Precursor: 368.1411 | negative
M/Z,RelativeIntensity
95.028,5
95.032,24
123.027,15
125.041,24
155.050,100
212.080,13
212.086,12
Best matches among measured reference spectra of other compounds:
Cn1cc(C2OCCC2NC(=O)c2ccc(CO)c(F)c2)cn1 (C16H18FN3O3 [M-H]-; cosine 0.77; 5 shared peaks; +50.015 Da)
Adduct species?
[M-H]-
Which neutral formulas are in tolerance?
C17H25Cl2N5 (-0.9 ppm), C20H20FN3O3 (-1.3 ppm), C22H24ClNO2 (-3.2 ppm), C10H21ClF5N7 (+4.5 ppm); 76 CHNOPSFCl formulas within 10 ppm
Molecular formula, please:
C20H20FN3O3
List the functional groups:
amide, methoxy, benzene ring, pyrazole, aryl fluoride
Q: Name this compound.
6-fluoro-2,3-dimethoxy-N-{1-[2-(1H-pyrazol-1-yl)phenyl]ethyl}benzamide
Enter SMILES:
COc1ccc(F)c(C(=O)NC(C)c2ccccc2-n2cccn2)c1OC
MS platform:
Bruker timsTOF Pro 2
CE:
20 eV
Collision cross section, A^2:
187.4
